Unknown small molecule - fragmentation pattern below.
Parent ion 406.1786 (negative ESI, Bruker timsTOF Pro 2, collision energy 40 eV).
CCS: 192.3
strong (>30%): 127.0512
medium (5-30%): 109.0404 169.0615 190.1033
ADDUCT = [M+HCOO]-
NEUTRAL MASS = 361.1802
PRECURSOR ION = C20H25FN3O5-
FRAGMENTS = 169.0615 C7H9N2O3-, 127.0512 C5H7N2O2-, 109.0404 C5H5N2O-
FORMULA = C19H24FN3O3
RDBE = 9
GROUPS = amide, benzene ring, aryl fluoride
NAME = 4-acetamido-5-{4'-fluoro-1',2'-dihydrospiro[cyclopentane-1,3'-indol]-1'-yl}-5-oxopentanamide
SMILES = CC(=O)NC(CCC(N)=O)C(=O)N1CC2(CCCC2)c2c(F)cccc21
